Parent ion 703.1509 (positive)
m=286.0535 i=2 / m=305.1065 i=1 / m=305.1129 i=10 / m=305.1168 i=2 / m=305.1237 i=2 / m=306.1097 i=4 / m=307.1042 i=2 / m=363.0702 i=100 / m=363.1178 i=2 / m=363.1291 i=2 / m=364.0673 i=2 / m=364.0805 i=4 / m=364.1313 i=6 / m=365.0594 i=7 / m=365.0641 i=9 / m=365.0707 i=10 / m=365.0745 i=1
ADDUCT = [2M+Na]+
FORMULA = C13H16ClF3N2O3
INSTRUMENT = Bruker timsTOF Pro 2
COLLISION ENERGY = 40 eV
CCS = 219.9
